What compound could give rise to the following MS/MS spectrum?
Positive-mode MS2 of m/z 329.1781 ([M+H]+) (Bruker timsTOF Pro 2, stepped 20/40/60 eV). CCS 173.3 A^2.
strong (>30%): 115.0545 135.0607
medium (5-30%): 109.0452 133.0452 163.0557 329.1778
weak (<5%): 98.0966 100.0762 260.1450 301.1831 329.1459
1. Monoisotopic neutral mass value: 328.1699
2. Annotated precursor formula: C18H22FN4O+
3. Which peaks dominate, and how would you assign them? 163.0557 C10H8FO+; 135.0607 C9H8F+; 133.0452 C9H6F+; 115.0545 C9H7+; 109.0452 C7H6F+
4. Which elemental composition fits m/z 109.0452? C7H6F+
5. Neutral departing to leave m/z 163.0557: C8H14N4
6. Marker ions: 109.0452 = fluorobenzyl
7. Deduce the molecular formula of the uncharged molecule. C18H21FN4O
8. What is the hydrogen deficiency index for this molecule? 10
9. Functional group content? amide; benzene ring; piperidine; aryl fluoride
10. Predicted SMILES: c1(F)ccccc1C1(C(=O)N2CCC(Cn3cncn3)CC2)CC1
